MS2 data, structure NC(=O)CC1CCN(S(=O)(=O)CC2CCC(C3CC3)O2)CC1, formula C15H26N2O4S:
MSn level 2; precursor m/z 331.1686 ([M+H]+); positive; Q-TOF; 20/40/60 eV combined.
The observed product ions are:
S > 30 %: m/z 77.039 [C6H5+] 79.055 [C6H7+] 82.066 [C5H8N+] 91.055 [C7H7+] 107.086 [C8H11+] 126.092 [C7H12NO+] 143.119 [C7H15N2O+] 161.039 249.197 250.183 314.143 [C15H24NO4S+] 331.170 [C15H27N2O4S+]
M 5–30 %: m/z 125.108 [C7H13N2+] 270.117 [C13H20NO3S+] 289.123 [C12H21N2O4S+] 313.158 [C15H25N2O3S+]
CCS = 171.1
